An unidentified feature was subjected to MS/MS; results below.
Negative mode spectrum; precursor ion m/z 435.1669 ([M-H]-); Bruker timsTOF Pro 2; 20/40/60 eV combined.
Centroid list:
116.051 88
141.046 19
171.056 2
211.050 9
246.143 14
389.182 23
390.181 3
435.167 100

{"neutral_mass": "436.1745", "precursor_ion": "C21H25F2N4O2S-", "formula": "C21H26F2N4O2S", "groups": "amide, tertiary amine, thioether, benzene ring, indole, piperidine", "smiles": "S1CC(C(=O)N2CCC(N(C)CC(F)F)CC2)N(C(=O)c2c[nH]c3ccccc23)C1", "name": "N-(2,2-difluoroethyl)-1-[3-(1H-indole-3-carbonyl)-1,3-thiazolidine-4-carbonyl]-N-methylpiperidin-4-amine"}
